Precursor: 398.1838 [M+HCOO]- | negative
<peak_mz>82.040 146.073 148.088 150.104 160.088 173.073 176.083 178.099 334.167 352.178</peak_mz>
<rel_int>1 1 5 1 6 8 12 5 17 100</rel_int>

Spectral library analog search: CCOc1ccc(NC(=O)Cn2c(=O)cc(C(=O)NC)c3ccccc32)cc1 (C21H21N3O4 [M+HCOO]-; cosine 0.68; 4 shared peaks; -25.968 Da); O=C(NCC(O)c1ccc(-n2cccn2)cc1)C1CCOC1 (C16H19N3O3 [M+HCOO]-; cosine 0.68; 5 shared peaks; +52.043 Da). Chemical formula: C19H23N5O2. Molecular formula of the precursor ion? C20H24N5O4-. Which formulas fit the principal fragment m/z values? 352.178 C19H22N5O2-, 334.167 C19H20N5O-, 178.099 C9H12N3O-, 176.083 C9H10N3O-, 173.073 C10H9N2O-, 160.088 C9H10N3-, 148.088 C8H10N3-. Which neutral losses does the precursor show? CH2O2 (formic acid from the adduct) to 352.178. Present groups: amide, alcohol, benzene ring, indole. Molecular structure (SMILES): Cc1nnc(C2CC(O)C(CNC(=O)c3ccc4ccn(C)c4c3)C2)[nH]1. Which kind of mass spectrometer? Bruker timsTOF Pro 2. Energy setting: stepped 20/40/60 eV. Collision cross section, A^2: 196.1.
